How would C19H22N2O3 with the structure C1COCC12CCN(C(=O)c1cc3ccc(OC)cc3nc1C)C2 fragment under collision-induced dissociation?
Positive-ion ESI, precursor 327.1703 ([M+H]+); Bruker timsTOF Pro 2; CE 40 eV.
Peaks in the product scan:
> 327.171|12
> 202.087|40
> 200.071|100
> 174.091|3
> 172.076|99
> 159.068|2
> 157.053|3
> 145.066|2
Collision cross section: 183.1
